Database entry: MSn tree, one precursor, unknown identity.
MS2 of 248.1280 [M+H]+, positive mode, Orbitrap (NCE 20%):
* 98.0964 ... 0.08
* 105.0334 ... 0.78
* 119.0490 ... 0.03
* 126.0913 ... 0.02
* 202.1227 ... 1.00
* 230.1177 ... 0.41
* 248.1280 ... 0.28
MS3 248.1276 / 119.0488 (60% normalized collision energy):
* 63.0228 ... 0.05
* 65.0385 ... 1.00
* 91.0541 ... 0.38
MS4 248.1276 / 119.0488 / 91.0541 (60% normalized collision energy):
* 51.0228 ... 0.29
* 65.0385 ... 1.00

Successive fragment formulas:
C14H18NO3+, minus C6H11NO2 gives C8H7O+, minus CO gives C7H7+
1. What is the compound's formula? C14H17NO3
2. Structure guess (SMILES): CC1(C(=O)O)CCCN(C(=O)c2ccccc2)C1
